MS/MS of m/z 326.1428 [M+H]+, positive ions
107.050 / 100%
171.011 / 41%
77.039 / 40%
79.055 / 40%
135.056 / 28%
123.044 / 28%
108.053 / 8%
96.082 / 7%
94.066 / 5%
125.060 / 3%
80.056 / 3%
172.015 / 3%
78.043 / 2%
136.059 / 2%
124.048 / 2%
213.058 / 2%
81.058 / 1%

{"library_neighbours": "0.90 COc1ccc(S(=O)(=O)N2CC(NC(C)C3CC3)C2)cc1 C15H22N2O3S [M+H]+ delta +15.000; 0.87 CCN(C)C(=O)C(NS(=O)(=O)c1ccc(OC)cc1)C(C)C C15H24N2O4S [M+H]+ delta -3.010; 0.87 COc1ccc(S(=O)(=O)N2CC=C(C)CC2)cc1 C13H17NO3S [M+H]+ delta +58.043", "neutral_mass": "325.1348", "formula": "C16H23NO4S", "fragments": "171.011 C7H7O3S+; 107.050 C7H7O+; 77.039 C6H5+", "diagnostic_ions": "77.039 = phenyl", "smiles": "Cc1cc(S(=O)(=O)N2CC3C(CO)C3C2)ccc1OC(C)C", "instrument": "Bruker timsTOF Pro 2", "collision_energy": "40 eV", "ccs": "181.1"}
